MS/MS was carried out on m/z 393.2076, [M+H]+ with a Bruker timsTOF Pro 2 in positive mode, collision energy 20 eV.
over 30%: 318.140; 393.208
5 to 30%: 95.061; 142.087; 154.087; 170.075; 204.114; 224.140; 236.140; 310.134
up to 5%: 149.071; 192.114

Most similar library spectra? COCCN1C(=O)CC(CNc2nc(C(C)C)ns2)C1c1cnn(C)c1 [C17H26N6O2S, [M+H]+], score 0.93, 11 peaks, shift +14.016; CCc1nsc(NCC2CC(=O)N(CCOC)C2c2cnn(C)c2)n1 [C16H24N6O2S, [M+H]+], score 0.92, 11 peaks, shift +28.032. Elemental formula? C18H28N6O2S. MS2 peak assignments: 318.140 C15H20N5OS+; 224.140 C11H18N3O2+; 154.087 C8H12NO2+. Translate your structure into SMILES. COCCN1C(=O)CC(CNc2nc(C(C)(C)C)ns2)C1c1cnn(C)c1.
